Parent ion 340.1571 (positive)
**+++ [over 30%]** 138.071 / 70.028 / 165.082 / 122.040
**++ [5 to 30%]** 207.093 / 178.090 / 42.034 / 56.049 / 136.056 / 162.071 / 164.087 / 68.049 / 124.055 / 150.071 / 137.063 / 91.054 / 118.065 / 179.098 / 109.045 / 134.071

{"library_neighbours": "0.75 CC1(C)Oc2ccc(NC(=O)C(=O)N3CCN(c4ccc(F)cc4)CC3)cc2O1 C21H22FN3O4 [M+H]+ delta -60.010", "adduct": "[M+H]+", "formula": "C18H18FN5O", "precursor_ion": "C18H19FN5O+", "fragments": "207.093 C11H12FN2O+; 178.090 C10H11FN2+; 165.082 C9H10FN2+; 138.071 C8H9FN+; 122.040 C7H5FN+; 70.028 C3H4NO+; 56.049 C3H6N+; 42.034 C2H4N+", "smiles": "Cc1cn2nc(C(=O)N3CCN(c4ccccc4F)CC3)ccc2n1", "instrument": "Orbitrap ID-X", "collision_energy": "NCE 60"}
